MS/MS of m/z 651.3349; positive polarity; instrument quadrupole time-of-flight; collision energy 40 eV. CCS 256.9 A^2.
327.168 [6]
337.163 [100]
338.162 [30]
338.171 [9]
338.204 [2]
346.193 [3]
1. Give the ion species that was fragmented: [2M+Na]+
2. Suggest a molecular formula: C17H22N4O2
3. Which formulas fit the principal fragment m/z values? 337.163 C17H22N4NaO2+
